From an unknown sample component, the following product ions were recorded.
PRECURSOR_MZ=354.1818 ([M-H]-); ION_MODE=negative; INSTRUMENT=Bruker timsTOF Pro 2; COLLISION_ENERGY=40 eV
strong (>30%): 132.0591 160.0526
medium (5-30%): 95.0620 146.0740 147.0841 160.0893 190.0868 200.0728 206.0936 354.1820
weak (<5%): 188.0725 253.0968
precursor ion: C20H24N3O3-
fragments: 160.0526 C8H6N3O-, 146.0740 C8H8N3-, 95.0620 C5H7N2-
formula: C20H25N3O3
smiles: COc1ccc(C(=O)NC2CCOC2c2cn(C)nc2C)cc1C1CC1
